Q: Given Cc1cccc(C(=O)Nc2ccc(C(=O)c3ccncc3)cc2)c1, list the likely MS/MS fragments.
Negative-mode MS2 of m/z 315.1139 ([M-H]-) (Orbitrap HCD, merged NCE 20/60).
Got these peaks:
{"mz_array": [315.1137,198.0551,41.9980,223.0503,222.0425],
 "intensity_array": [1.00,0.15,0.14,0.07,0.03],
 "assignment": ["C20H15N2O2-","","CNO-","C13H7N2O2-",""]}
